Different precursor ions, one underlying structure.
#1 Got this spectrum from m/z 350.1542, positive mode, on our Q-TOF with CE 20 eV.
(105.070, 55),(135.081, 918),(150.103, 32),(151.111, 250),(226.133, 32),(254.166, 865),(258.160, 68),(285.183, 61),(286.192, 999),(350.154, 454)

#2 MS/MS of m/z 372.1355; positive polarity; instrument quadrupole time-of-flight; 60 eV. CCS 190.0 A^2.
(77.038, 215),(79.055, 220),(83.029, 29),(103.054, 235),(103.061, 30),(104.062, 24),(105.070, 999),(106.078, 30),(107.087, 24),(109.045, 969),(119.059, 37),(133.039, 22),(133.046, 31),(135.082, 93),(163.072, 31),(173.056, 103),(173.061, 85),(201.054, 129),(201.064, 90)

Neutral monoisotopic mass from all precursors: 349.1469 from 350.1542 as [M+H]+; 349.1463 from 372.1355 as [M+Na]+.
formula	C17H23N3O3S
fragments	from the [M+H]+ precursor, 150.103 C8H12N3+, 135.081 C9H11O+, 105.070 C8H9+
smiles	COc1ccc(C)cc1CS(=O)(=O)Cc1nnc(C2CCC2)n1C
